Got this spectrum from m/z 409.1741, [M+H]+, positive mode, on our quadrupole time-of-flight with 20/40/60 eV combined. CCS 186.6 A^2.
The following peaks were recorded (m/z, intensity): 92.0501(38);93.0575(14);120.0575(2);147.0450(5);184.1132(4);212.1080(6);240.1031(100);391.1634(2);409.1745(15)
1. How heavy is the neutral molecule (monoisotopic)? 408.1661
2. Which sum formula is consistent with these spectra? C21H23F3N2O3
3. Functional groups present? amide, alcohol, benzene ring, pyridine, pyrrolidine, trifluoromethyl
4. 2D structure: Cc1cc(C(=O)N2CCCC2C(O)C(F)(F)F)cc(C)c1OCc1cccnc1
